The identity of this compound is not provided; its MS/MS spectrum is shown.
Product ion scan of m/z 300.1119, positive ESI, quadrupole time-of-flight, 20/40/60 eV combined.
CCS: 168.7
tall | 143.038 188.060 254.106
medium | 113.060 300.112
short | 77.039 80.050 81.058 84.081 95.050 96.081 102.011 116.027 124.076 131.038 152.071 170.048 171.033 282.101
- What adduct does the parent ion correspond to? [M+H]+
- Which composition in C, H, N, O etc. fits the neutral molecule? C13H18ClN3O3
- SMILES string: Cc1nn(CC(=O)NC(C)(C(=O)O)C2CC2)c(C)c1Cl
